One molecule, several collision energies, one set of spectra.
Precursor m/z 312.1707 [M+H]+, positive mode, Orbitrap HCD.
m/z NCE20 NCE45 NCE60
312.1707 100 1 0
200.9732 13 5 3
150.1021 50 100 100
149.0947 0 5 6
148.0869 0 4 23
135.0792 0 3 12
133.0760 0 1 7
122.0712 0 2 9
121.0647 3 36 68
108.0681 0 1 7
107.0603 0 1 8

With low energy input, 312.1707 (C18H22N3O2+) is the prominent product ion; with high energy input, 150.1021 (C8H12N3+) is.
Question: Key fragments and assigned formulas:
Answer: 150.1021 C8H12N3+, 148.0869 C8H10N3+, 135.0792 C7H9N3+, 121.0647 C8H9O+
Question: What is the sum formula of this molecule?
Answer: C18H21N3O2
Question: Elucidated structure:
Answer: COc1ccc(CCC(=O)N2CCNc3ncc(C)cc32)cc1
